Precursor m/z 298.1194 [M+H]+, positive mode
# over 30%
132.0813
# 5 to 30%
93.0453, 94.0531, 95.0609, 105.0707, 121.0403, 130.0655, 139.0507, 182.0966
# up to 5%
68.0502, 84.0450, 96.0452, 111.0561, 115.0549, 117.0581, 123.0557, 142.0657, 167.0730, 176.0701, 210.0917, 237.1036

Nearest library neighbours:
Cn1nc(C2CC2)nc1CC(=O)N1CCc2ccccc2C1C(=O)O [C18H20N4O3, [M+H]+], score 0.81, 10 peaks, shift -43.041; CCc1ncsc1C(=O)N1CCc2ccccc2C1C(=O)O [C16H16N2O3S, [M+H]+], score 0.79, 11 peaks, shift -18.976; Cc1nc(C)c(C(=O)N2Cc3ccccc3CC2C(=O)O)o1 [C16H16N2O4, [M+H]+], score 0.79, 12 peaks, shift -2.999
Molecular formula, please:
C16H15N3O3
Write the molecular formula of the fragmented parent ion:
C16H16N3O3+
Product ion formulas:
132.0813 C9H10N+, 121.0403 C6H5N2O+, 94.0531 C5H6N2+
Assigned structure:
c1cccc2c1C(C(=O)O)N(C(=O)Cc1cncnc1)CC2
Which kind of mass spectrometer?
Bruker timsTOF Pro 2
Which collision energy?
40 eV
CCS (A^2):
174.3
